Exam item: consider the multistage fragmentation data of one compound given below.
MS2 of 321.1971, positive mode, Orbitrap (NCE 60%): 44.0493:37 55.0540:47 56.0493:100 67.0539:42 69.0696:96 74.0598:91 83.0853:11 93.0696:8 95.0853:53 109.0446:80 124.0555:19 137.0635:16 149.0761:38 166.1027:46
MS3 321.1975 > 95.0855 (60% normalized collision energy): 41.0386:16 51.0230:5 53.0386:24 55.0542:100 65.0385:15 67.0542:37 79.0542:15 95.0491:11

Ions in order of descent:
C18H26FN2O2+ -(C11H15FN2O2)-> C7H11+
adduct	[M+H]+
formula	C18H25FN2O2
smiles	CC1(C)CC(NC(=O)NCC2(c3ccc(F)cc3)CC2)CCO1
